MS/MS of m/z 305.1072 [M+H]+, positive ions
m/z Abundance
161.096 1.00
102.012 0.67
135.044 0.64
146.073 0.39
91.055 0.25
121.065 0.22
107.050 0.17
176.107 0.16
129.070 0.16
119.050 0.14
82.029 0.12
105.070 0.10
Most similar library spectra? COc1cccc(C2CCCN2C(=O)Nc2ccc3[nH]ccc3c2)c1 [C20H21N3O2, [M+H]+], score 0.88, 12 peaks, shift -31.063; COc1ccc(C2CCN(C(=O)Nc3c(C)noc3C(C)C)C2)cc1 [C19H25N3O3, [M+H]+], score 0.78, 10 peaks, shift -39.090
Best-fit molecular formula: C14H16N4O2S
What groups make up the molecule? methoxy, urea, benzene ring, pyrrolidine
Structure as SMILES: s1cnnc1NC(=O)N1CCCC1c1cccc(OC)c1
MS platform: Bruker timsTOF Pro 2
CE: 40 eV
CCS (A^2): 166.3
